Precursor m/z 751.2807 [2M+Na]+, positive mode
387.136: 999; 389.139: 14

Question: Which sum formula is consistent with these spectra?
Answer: C18H24N2O4S
Question: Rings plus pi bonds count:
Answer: 8
Question: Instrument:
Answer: Bruker timsTOF Pro 2
Question: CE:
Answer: 40 eV
Question: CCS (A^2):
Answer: 259.5
